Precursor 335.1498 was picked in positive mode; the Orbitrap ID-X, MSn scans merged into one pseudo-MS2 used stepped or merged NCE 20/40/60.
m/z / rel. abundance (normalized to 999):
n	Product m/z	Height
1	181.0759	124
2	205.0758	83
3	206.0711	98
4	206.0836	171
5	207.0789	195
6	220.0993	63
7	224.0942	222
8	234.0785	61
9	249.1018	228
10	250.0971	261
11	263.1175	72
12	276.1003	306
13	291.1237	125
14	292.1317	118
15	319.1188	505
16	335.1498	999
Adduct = [M+H]+
Neutral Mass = 334.1430
Formula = C19H18N4O2
Fragments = 319.1188 C18H15N4O2+, 250.0971 C15H12N3O+, 224.0942 C14H12N2O+
Class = Phenylbenzimidazoles
Groups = lactam, methoxy, benzene ring, imidazole
Smiles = c1c(C2=NNC(=O)CC2C)ccc2nc(-c3ccc(OC)cc3)[nH]c12
Name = pimobendan
